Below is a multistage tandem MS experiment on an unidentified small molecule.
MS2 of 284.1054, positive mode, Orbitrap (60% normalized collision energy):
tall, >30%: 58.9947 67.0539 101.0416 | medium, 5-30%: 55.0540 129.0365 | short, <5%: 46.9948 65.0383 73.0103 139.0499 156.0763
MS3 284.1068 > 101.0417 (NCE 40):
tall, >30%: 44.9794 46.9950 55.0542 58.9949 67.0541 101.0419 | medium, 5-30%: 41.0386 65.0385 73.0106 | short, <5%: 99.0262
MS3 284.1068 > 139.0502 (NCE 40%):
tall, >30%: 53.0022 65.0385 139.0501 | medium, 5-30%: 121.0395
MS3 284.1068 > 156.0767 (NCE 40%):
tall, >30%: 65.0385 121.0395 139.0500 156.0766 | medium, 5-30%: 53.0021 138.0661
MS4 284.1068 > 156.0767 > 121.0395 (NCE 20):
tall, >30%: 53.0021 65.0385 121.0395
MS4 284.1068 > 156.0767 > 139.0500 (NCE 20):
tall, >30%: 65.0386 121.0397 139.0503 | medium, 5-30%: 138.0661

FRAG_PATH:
C12H18N3O3S+ -(C7H9N3O3)-> C5H9S+
C12H18N3O3S+ -(C6H11NOS)-> C6H7N2O2+
C12H18N3O3S+ -(C6H8OS)-> C6H10N3O2+ -(H5NO)-> C6H5N2O+
C12H18N3O3S+ -(C6H8OS)-> C6H10N3O2+ -(H3N)-> C6H7N2O2+
Ionized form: [M+H]+
What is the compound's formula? C12H17N3O3S
Annotation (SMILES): O=C(O)c1cc(CCNC(=O)C2CCSCC2)[nH]n1
